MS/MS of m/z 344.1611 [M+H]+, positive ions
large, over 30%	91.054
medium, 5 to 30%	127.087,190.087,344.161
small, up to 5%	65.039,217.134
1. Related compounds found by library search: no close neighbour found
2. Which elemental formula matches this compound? C18H21N3O4
3. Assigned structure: Cc1cc(CN(C)C(=O)C2COCC(=O)N2Cc2ccccc2)no1
4. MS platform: Bruker timsTOF Pro 2
5. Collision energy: stepped 20/40/60 eV
6. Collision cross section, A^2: 176.6
